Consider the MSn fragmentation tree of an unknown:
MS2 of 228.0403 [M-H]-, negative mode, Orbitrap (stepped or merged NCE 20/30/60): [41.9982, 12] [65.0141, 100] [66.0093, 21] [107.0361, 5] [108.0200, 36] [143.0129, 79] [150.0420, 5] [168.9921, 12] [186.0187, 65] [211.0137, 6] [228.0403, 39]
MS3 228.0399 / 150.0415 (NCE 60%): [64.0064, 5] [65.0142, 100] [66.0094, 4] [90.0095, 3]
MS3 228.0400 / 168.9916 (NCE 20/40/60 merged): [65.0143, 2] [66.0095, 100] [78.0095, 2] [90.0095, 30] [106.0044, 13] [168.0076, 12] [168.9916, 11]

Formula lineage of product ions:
C6H7ClN7O-, minus CH5N3 gives C5H2ClN4O-
Q: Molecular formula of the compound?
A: C6H8ClN7O
Q: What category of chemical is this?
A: Pyrazines
Q: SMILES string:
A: NC(N)=NC(=O)c1nc(Cl)c(N)nc1N
Q: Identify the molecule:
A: Amiloride
